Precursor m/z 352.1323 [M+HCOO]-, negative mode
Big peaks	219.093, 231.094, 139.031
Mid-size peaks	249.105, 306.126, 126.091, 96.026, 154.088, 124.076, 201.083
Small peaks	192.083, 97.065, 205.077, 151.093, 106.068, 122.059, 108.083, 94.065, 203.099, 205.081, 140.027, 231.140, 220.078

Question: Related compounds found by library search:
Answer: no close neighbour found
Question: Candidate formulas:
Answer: C10H21F4N3OS (-0.2 ppm), C7H20ClF2N7O2 (+1.9 ppm), C15H18FN3O3 (+2.9 ppm), C9H19FN7O2P (+6.2 ppm), C13H26NO3PS (-9.8 ppm); 33 CHNOPSFCl formulas within 10 ppm
Question: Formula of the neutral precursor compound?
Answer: C15H18FN3O3
Question: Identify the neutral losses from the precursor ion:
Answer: CH2O2 (formic acid from the adduct) to 306.126
Question: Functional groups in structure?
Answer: amide, pyridine, pyrrolidine, aryl fluoride
Question: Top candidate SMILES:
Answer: CNC(=O)C12CCOCC1CN(C(=O)c1ccc(F)cn1)C2
Question: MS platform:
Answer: Bruker timsTOF Pro 2
Question: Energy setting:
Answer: 40 eV
Question: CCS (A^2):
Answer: 177.6
